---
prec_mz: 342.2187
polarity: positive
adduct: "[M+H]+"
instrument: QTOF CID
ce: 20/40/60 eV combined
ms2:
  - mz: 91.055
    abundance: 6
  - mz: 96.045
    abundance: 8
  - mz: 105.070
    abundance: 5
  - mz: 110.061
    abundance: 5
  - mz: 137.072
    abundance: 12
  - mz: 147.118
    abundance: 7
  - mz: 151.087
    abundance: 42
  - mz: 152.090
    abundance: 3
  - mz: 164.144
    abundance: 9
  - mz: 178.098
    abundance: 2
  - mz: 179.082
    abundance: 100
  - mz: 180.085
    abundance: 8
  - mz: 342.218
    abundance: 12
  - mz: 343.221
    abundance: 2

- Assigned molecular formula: C20H27N3O2
- Predicted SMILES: Cc1nc(C)c(CCC(=O)NC(C)C(C)(C)c2ccccc2)c(=O)[nH]1
- Exam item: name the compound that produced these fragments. 3-(2,4-dimethyl-6-oxo-1,6-dihydropyrimidin-5-yl)-N-(3-methyl-3-phenylbutan-2-yl)propanamide
